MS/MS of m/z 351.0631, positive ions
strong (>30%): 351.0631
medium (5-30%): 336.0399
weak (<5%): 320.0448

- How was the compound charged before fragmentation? [M+H]+
- Assigned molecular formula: C17H15ClO6
- Which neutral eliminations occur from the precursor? CH3 (a methyl radical) to 336.0399
- Compound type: Organoheterocyclic compounds / Benzofurans
- npclassifier: Polyketides; Aromatic polyketides
- Functional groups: ketone, methoxy, benzene ring, aryl chloride
- Which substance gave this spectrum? Dehydrogriseofulvin
- Resolved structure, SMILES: COC1=CC(=O)C=C(C)C12Oc1c(Cl)c(OC)cc(OC)c1C2=O
- Where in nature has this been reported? Penicillium concentricum
- Instrument: Orbitrap ID-X
- CE: NCE 20
